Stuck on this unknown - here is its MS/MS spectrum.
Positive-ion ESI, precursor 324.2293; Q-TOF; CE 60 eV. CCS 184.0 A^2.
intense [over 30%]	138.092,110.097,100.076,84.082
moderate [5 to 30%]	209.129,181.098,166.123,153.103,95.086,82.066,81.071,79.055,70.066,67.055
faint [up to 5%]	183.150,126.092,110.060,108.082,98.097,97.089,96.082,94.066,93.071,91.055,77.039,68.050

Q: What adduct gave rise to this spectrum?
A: [M+H]+
Q: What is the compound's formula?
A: C17H29N3O3
Q: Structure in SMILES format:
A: O=C(NC1CCC(O)CC1)N1CCC(N2CCCCC2=O)CC1
